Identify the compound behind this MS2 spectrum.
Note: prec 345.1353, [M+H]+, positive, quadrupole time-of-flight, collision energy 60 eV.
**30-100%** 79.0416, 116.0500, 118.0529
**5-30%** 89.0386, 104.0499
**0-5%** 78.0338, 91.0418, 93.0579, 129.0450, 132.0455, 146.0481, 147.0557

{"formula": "C20H16N4O2", "smiles": "C=CCN(Cc1cccc(C#N)c1)C(=O)c1cc(-c2ccncc2)on1"}
